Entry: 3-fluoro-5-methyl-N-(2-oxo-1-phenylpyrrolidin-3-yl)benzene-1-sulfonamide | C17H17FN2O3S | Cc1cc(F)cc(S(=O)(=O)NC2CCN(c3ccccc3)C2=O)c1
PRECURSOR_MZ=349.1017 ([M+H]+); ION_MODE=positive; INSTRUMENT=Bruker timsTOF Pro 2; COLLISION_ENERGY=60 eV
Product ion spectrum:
mz_values = [77.0389,83.0293,104.0497,105.0577,106.0655,109.0452,129.0180,130.0657];
intensity_values = [22,35,33,20,52,100,12,30];
ion = ["C6H5+","","C7H6N+","C7H7N+","C7H8N+","C7H6F+","C6H6FS+","C9H8N+"]
Ion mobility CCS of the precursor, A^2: 181.7
